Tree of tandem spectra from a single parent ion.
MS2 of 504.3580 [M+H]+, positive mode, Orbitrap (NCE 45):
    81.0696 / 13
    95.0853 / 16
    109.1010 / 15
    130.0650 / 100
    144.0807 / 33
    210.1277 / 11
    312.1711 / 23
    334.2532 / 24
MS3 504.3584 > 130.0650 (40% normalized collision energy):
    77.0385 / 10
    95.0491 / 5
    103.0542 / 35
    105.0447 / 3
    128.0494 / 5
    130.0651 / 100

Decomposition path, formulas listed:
C32H46N3O2+ -(C23H38N2O2)-> C9H8N+
What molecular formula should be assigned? C32H45N3O2. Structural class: Pyrroloindoles. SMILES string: CC(C)CC1NC(=O)C2CC34CC5C6(C)CCCC(C)(C)C6CCC5(C)N(c5ccccc53)C4N2C1=O.
